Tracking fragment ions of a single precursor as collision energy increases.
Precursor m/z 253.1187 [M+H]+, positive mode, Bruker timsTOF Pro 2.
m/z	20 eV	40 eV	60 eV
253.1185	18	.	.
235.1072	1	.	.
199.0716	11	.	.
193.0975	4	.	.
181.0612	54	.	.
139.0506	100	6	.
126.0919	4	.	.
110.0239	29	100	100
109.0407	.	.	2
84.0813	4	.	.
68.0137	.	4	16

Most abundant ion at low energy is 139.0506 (C6H7N2O2+); at high energy it is 110.0239 (C5H4NO2+).
Annotated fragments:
199.0716 C8H11N2O4+, 181.0612 C8H9N2O3+, 139.0506 C6H7N2O2+, 110.0239 C5H4NO2+, 68.0137 C3H2NO+
Deduce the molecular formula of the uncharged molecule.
C12H16N2O4
Annotated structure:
Cc1ocnc1C(=O)N(CCC(=O)O)CC1CC1
Give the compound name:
3-[N-(cyclopropylmethyl)-1-(5-methyl-1,3-oxazol-4-yl)formamido]propanoic acid
